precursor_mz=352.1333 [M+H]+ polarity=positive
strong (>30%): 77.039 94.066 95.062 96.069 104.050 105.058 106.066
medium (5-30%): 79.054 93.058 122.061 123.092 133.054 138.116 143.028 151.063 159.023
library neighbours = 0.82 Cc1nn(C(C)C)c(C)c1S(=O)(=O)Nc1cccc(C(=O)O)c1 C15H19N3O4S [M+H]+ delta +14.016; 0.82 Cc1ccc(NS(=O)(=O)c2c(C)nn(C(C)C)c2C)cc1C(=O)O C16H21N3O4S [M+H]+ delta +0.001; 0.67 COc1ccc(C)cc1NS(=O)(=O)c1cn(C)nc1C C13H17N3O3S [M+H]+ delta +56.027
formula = C16H21N3O4S
fragments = 105.058 C7H7N+; 96.069 C5H8N2+; 94.066 C6H8N+
smiles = Cc1nn(C(C)C)c(C)c1S(=O)(=O)Nc1cccc(C(=O)O)c1C
instrument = Bruker timsTOF Pro 2
collision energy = 60 eV
ccs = 175.8
